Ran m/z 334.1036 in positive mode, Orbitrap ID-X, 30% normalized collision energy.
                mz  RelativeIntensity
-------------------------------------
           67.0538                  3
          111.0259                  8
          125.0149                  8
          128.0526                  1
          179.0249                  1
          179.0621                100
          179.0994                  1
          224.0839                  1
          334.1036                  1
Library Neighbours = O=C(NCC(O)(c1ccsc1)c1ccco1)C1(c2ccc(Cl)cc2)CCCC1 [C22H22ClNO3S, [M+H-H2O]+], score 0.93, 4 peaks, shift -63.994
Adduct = [M+H]+
Neutral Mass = 333.0954
Candidate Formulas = C15H15N3O6 (+0.7 ppm), C18H20ClNOS (+2.7 ppm), C10H15F4N3O5 (+4.6 ppm); 37 CHNOPSFCl formulas within 5 ppm
Formula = C18H20ClNOS
Precursor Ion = C18H21ClNOS+
Fragments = 179.0621 C11H12Cl+; 125.0149 C7H6Cl+; 111.0259 C6H7S+
Diagnostic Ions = 125.0149 = chlorobenzyl
Groups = amide, benzene ring, thiophene, aryl chloride
Smiles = O=C(NCCc1ccsc1)C1(c2ccc(Cl)cc2)CCCC1
